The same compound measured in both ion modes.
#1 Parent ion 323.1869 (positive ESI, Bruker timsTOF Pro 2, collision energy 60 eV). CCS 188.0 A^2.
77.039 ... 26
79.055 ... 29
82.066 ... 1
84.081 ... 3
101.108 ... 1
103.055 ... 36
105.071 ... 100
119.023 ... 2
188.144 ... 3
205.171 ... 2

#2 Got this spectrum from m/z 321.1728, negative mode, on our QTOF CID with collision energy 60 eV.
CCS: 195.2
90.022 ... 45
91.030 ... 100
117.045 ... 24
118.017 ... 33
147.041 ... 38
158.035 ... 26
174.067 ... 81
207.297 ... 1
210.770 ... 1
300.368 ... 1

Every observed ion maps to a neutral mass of 322.1796 from 323.1869 as [M+H]+, 322.1801 from 321.1728 as [M-H]-.
{"formula": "C19H22N4O", "fragments": "from the [M-H]- precursor, 174.067 C9H8N3O-; 147.041 C7H5N3O-; 118.017 C6H2N2O-; 91.030 C5H3N2-; 90.022 C5H2N2-", "smiles": "N#Cc1c[nH]c(C(=O)NCC2CCN(CCc3ccccc3)C2)c1", "name": "4-cyano-N-{[1-(2-phenylethyl)pyrrolidin-3-yl]methyl}-1H-pyrrole-2-carboxamide"}
